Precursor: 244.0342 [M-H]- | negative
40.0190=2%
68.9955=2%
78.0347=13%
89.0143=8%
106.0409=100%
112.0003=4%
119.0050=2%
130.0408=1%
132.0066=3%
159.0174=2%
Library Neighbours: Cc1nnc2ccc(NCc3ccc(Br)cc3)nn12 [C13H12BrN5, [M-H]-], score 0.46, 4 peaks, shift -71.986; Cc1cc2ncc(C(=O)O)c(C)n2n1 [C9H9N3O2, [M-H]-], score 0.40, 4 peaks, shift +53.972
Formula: C9H6F3N3O2
Smiles: Cc1cc2nc(C(=O)O)cc(C(F)(F)F)n2n1
Instrument: Orbitrap ID-X
Collision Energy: 60% (normalized)
